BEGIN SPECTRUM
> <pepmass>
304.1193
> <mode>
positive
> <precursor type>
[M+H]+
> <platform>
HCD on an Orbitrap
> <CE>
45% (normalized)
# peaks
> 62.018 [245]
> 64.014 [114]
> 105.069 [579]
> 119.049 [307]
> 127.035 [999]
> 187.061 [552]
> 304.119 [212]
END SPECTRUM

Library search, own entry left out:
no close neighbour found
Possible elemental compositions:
C17H13N5O (0.0 ppm), C9H15ClFN9 (-0.9 ppm), C14H22FNOS2 (-2.2 ppm), C12H13F4N5 (+4.3 ppm); 18 CHNOPSFCl formulas within 5 ppm
Elemental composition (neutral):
C17H13N5O
